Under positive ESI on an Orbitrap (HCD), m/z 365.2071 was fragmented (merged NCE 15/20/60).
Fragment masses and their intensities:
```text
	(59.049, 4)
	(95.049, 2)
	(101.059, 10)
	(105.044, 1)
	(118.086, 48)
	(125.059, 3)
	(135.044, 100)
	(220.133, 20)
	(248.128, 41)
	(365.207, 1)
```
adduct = [M+H]+
formula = C19H28N2O5
smiles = N(C(=O)c1ccc(OC)cc1)C(CC(C)C)C(=O)NCCCC(=O)OC
